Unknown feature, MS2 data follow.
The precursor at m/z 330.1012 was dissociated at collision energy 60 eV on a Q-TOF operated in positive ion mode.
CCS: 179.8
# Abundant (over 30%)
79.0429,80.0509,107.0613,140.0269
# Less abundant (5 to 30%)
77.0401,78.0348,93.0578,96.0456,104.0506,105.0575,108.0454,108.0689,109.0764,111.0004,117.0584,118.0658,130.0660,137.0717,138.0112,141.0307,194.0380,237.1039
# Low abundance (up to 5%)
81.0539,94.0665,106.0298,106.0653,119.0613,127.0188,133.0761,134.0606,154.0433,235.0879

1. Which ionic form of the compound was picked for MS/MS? [M+H]+
2. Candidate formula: C17H16ClN3O2
3. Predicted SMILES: CN(C(=O)c1ccncc1)C1CCN(c2ccccc2Cl)C1=O
